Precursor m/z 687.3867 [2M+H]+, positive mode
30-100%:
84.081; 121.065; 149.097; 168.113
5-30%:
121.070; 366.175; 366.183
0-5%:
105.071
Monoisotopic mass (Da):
343.1896
Which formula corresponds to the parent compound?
C19H25N3O3
Precursor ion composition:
C38H51N6O6+
In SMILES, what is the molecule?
COc1ccc(CC(C)C(=O)N2CCCCC2c2noc(C)n2)cc1
Instrument:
Bruker timsTOF Pro 2
Collision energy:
60 eV
Collision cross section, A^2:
256.6
